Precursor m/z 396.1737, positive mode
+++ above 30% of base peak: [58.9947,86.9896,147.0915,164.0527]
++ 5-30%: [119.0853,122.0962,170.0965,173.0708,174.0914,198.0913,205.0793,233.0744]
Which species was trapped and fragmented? [M+H]+
Best-fit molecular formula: C22H25N3O2S
Which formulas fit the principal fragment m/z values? 198.0913 C13H12NO+, 170.0965 C12H12N+, 164.0527 C9H10NS+, 147.0915 C9H11N2+, 122.0962 C8H12N+, 119.0853 C9H11+, 86.9896 C3H3OS+, 58.9947 C2H3S+
Propose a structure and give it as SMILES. c1(C)ccc(NC2=NC(=O)C(CC(=O)Nc3c(C)cc(C)cc3C)S2)cc1C
Instrument: Orbitrap ID-X
Collision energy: NCE 60
